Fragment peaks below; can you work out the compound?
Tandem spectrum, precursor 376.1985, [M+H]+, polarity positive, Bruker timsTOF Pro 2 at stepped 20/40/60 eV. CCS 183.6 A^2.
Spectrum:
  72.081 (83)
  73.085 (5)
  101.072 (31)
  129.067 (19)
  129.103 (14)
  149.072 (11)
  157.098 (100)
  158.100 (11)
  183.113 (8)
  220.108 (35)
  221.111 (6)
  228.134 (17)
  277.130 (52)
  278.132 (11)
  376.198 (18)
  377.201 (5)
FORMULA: C18H25N5O4
SMILES: COc1ccccc1-c1noc(C(C)NC(=O)CNC(=O)C(N)C(C)C)n1
